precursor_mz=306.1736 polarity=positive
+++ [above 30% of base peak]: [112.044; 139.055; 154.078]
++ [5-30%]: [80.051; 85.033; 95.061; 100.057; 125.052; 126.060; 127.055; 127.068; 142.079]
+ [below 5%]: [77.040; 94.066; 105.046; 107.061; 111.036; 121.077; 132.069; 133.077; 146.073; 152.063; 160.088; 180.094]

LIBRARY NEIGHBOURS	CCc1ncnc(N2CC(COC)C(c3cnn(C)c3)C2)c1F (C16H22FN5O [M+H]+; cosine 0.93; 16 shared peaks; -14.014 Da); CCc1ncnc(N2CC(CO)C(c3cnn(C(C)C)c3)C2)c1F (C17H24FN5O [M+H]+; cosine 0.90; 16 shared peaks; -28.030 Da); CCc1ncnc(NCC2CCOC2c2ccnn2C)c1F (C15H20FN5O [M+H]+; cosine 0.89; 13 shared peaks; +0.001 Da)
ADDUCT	[M+H]+
CANDIDATE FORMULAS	C15H20FN5O (+3.7 ppm), C15H28FNS2 (+5.3 ppm), C10H20F5N5 (+8.0 ppm); 17 CHNOPSFCl formulas within 10 ppm
FORMULA	C15H20FN5O
FRAGMENTS	154.078 C7H9FN3+, 127.068 C6H8FN2+, 126.060 C6H7FN2+, 125.052 C6H6FN2+, 112.044 C5H5FN2+
SMILES	CCc1ncnc(N2CC(CO)C(c3cnn(C)c3)C2)c1F
INSTRUMENT	Bruker timsTOF Pro 2
COLLISION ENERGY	60 eV
CCS	175.4
